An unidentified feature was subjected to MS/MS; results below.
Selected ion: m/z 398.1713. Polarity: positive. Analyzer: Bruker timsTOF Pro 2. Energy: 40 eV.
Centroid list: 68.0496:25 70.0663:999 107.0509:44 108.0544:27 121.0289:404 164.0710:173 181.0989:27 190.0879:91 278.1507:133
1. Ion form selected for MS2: [M+H]+
2. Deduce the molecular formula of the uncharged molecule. C21H23N3O5
3. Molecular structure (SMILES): NC(=O)COc1cccc(CNC(=O)C2CCCN2C(=O)c2ccccc2O)c1
4. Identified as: N-{[3-(carbamoylmethoxy)phenyl]methyl}-1-(2-hydroxybenzoyl)pyrrolidine-2-carboxamide
